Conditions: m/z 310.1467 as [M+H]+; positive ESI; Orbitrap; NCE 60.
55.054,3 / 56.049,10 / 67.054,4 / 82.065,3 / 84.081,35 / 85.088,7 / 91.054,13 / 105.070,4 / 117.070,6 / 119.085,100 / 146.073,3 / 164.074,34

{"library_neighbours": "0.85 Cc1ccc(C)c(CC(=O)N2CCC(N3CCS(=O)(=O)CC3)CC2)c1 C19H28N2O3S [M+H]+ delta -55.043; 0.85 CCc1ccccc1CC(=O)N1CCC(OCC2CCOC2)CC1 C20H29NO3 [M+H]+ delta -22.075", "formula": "C16H23NO3S", "diagnostic_ions": "91.054 = benzyl/tropylium", "groups": "amide; sulfone; benzene ring; pyrrolidine", "smiles": "CCc1cccc(CC(=O)N2CCC(CS(C)(=O)=O)C2)c1", "name": "2-(3-ethylphenyl)-1-[3-(methanesulfonylmethyl)pyrrolidin-1-yl]ethan-1-one"}
